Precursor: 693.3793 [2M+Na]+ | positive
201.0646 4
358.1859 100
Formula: C16H25N5O3
Precursor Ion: C32H50N10NaO6+
Rdbe: 7
Smiles: C(=O)(c1nnn(Cc2cc(C)no2)c1C)N(C)C(CO)CC(C)C
Instrument: Bruker timsTOF Pro 2
Collision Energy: 40 eV
Ccs: 262.9
